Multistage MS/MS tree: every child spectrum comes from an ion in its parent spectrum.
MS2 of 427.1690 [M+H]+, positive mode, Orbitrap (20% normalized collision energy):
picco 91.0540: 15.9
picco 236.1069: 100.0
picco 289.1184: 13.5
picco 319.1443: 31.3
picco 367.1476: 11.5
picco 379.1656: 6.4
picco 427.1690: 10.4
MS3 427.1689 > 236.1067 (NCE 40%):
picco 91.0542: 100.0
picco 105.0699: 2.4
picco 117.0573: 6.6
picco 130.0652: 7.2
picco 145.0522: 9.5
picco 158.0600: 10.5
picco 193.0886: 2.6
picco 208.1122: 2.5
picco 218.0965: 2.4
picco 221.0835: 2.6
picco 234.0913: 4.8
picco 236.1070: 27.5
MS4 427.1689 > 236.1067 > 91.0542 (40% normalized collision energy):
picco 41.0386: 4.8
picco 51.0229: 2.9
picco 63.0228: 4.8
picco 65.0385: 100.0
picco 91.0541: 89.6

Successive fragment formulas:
C23H27N2O4S+ -(C7H13NO3S)-> C16H14NO+ -(C9H7NO)-> C7H7+
formula	C23H26N2O4S
smiles	c12ccc(OCc3ccccc3)cc1ccn2CC(=O)NC(CCSC)C(=O)OC
